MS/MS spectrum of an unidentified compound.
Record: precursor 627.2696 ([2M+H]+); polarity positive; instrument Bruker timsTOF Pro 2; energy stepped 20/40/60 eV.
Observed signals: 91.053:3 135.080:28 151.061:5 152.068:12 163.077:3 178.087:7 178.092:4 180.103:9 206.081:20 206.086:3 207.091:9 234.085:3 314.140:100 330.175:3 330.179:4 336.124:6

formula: C18H19NO4
smiles: c1(NC(=O)C(C)Oc2ccc(C)cc2)ccc2c(c1)OCCO2
name: N-(2,3-dihydro-1,4-benzodioxin-6-yl)-2-(4-methylphenoxy)propanamide
